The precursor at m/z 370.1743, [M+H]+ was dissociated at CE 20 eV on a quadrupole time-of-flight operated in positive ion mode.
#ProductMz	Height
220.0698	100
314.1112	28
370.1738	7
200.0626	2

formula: C18H22F3N3O2
fragments: 314.1112 C14H15F3N3O2+, 220.0698 C8H9F3N3O+
smiles: CC(C)(C)c1ccc(OCCNC(=O)Cn2ccc(C(F)(F)F)n2)cc1
